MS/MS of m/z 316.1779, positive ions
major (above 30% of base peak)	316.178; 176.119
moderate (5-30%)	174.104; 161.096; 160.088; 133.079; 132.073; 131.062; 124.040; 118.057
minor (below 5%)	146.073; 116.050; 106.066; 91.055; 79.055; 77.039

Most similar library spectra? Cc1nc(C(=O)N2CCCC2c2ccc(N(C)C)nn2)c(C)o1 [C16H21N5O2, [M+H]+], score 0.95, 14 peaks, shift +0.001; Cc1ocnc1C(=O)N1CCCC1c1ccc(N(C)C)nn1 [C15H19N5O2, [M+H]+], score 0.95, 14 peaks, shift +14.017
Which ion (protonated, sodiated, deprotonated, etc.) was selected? [M+H]+
Formula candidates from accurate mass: C14H26N3O3P (-1.8 ppm), C8H23ClFN9O (+2.6 ppm), C16H21N5O2 (+3.5 ppm), C11H27FN3O4P (-5.4 ppm), C11H19F2N9 (-8.0 ppm); 23 CHNOPSFCl formulas within 10 ppm
State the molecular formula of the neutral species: C16H21N5O2
Precursor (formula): C16H22N5O2+
What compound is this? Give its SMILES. CCc1ocnc1C(=O)N1CCCC1c1ccc(N(C)C)nn1
Proposed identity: 6-[1-(5-ethyl-1,3-oxazole-4-carbonyl)pyrrolidin-2-yl]-N,N-dimethylpyridazin-3-amine
Instrument: Bruker timsTOF Pro 2
Which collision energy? 20/40/60 eV combined
